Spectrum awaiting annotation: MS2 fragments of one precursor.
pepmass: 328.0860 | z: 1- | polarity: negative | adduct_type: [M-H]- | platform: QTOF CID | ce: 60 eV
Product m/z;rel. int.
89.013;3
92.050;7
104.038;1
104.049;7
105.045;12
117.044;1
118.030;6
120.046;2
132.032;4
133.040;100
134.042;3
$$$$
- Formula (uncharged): C17H16ClN3O2
- Tentative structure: c1(=O)c(C#N)c(C)ccn1CC(=O)Nc1c(C)cc(C)cc1Cl
